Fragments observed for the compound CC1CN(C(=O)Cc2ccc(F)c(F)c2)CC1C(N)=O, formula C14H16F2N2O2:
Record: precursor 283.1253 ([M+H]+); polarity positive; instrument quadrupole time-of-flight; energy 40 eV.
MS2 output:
strong (>30%): 127.036 112.077 84.082
medium (5-30%): 83.051
weak (<5%): 100.077 129.104 101.021 107.030
CCS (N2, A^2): 163.1
